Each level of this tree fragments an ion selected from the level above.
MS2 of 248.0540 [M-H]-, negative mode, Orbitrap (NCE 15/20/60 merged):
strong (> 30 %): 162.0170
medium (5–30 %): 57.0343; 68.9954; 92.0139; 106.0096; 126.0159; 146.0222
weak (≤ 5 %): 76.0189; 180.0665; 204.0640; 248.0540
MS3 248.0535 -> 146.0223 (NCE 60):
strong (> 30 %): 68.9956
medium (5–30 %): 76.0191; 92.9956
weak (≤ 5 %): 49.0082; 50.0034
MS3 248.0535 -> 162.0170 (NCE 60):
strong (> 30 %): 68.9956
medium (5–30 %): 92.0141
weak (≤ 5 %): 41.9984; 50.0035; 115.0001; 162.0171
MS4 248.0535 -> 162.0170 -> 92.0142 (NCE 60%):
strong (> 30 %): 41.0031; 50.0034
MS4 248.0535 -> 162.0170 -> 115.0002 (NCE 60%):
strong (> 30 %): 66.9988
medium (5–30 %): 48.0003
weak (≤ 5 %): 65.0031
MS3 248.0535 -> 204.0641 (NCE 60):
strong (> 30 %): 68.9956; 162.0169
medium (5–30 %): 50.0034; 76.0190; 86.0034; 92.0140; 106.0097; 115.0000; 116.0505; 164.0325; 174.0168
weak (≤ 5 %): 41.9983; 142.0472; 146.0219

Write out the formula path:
C10H9F3NO3- -(C4H6O3)-> C6H3F3N-
C10H9F3NO3- -(C4H6O2)-> C6H3F3NO- -(CHF3)-> C5H2NO-
C10H9F3NO3- -(C4H6O2)-> C6H3F3NO- -(CH2FN)-> C5HF2O-
C10H9F3NO3- -(CO2)-> C9H9F3NO-
1. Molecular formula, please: C10H10F3NO3
2. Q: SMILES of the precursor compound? CC(C)Oc1nc(C(F)(F)F)ccc1C(=O)O
3. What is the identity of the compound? 2-(propan-2-yloxy)-6-(trifluoromethyl)pyridine-3-carboxylic acid
